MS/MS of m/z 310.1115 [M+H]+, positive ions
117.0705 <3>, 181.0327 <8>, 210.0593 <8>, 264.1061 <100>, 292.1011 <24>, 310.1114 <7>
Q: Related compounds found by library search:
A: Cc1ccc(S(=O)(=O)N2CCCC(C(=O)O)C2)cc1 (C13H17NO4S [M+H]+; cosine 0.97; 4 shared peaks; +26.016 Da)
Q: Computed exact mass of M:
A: 309.1035
Q: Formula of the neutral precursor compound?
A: C15H19NO4S
Q: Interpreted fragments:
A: 292.1011 C15H18NO3S+; 264.1061 C14H18NO2S+; 210.0593 C10H12NO2S+
Q: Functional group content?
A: carboxylic acid; sulfonamide; benzene ring; piperidine
Q: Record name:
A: 1-(2,3-dihydro-1H-indene-5-sulfonyl)piperidine-3-carboxylic acid
Q: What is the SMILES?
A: S(=O)(=O)(c1ccc2c(c1)CCC2)N1CCCC(C(=O)O)C1
Q: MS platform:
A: Bruker timsTOF Pro 2
Q: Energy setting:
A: 20 eV
Q: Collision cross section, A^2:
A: 166.2
